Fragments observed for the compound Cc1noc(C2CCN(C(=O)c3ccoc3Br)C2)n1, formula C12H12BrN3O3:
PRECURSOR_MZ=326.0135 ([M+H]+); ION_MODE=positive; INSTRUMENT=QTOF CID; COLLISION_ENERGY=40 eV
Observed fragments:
116.934 6 C3H2Br+
130.913 11
172.924 100 C5H2BrO2+
Ion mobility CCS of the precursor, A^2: 159.4
